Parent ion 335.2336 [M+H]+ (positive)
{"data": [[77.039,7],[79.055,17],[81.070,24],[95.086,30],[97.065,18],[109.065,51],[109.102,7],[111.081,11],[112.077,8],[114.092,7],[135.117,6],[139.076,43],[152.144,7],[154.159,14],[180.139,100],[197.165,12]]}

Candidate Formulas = C16H31FN2O4 (-1.4 ppm), C19H30N2O3 (+2.0 ppm), C17H32F2N2S (+2.7 ppm), C13H31N6O2P (+5.1 ppm), C24H30O (-10.0 ppm); 16 CHNOPSFCl formulas within 10 ppm
Formula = C19H30N2O3
Fragments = 180.139 C11H18NO+, 139.076 C8H11O2+, 109.065 C7H9O+, 95.086 C7H11+, 81.070 C6H9+
Smiles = COCC(NC(=O)N1CCC(C2CCCC2)CC1)c1ccc(C)o1
Instrument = Bruker timsTOF Pro 2
Collision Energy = 40 eV
Ccs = 189.7
